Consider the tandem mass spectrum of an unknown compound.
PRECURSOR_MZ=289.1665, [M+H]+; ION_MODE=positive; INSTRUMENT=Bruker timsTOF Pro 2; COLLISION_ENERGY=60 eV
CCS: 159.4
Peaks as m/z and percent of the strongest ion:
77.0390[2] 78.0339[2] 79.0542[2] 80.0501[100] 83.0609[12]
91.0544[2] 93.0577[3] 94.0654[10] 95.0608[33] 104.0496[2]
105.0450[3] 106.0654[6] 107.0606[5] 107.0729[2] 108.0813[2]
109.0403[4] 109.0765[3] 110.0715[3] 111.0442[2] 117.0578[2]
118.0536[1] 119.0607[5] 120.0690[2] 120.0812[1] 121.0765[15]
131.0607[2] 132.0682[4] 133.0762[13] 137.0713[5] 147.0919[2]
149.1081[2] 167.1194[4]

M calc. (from [M+H]+): 289.1665 - 1.0073 = 288.1592 Da
10 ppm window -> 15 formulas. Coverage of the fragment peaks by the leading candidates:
C8H20N10S -0.3 ppm, 91%
C15H20N4O2 +2.1 ppm, 98%
C8H17FN10O +7.4 ppm, 97%
Since C15H20N4O2 explains more fragment intensity than any rival, it was chosen (+2.1 ppm, RDBE 8).
Identify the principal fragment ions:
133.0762 C8H9N2+, loss of C7H12N2O2
121.0765 C7H9N2+, loss of C8H12N2O2
106.0654 C7H8N+, loss of C8H13N3O2
95.0608 C5H7N2+, loss of C10H14N2O2
94.0654 C6H8N+, loss of C9H13N3O2
83.0609 C4H7N2+, loss of C11H14N2O2
80.0501 C5H6N+, loss of C10H15N3O2
Correct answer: Cn1nccc1C1OCCCC1C(=O)NCc1ccc[nH]1 with formula C15H20N4O2
